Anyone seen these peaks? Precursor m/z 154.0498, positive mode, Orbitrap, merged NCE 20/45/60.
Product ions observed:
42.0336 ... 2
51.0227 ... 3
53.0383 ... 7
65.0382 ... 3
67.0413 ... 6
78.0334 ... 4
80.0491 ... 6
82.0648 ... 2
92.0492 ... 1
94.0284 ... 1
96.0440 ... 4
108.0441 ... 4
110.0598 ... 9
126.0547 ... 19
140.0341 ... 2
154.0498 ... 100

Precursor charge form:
[M+H]+
What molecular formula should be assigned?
C7H7NO3
Structure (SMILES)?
Cn1cc(C(=O)O)ccc1=O
